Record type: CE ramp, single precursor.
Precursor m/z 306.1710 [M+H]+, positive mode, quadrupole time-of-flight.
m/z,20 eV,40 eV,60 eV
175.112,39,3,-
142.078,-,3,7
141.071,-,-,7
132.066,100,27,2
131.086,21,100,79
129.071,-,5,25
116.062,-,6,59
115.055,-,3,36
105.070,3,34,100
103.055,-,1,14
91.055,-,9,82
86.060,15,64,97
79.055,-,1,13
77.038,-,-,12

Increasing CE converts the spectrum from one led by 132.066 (C5H10NO3+) to one led by 105.070 (C8H9+).
Question: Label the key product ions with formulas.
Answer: 175.112 C12H15O+, 132.066 C5H10NO3+, 131.086 C10H11+, 129.071 C10H9+, 116.062 C9H8+, 115.055 C9H7+, 105.070 C8H9+, 103.055 C8H7+
Question: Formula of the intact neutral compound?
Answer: C17H23NO4
Question: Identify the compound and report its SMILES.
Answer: C(=O)(CCCCc1ccc(C)cc1)N1CCOCC1C(=O)O
Question: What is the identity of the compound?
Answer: 4-[5-(4-methylphenyl)pentanoyl]morpholine-3-carboxylic acid
